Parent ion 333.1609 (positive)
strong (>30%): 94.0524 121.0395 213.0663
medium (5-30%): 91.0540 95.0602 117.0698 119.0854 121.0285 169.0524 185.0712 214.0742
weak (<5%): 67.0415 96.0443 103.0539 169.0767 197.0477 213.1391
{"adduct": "[M+H]+", "neutral_mass": "332.1525", "formula": "C21H20N2O2", "precursor_ion": "C21H21N2O2+", "name": "Ly93", "smiles": "CCc1ccccc1COc1ccccc1C(=O)Nc1cccnc1", "instrument": "Orbitrap ID-X", "collision_energy": "60% (normalized)"}
